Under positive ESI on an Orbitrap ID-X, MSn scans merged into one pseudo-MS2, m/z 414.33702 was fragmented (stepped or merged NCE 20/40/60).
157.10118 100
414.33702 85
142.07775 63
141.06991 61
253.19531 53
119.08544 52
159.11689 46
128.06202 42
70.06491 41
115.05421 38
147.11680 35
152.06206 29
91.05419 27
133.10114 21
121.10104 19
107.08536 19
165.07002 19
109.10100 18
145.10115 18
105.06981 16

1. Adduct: [M+H]+
2. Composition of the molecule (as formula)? C27H43NO2
3. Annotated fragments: 253.19531 C19H25+, 159.11689 C12H15+, 157.10118 C12H13+, 142.07775 C11H10+, 119.08544 C9H11+
4. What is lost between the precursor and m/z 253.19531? C8H19NO2
5. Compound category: Steroids and steroid derivatives / Steroidal alkaloids
6. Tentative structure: CC1CCC2(NC1)OC1CC3C4CC=C5CC(O)CCC5(C)C4CCC3(C)C1C2C
7. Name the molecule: solasodine
8. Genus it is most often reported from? Solanum
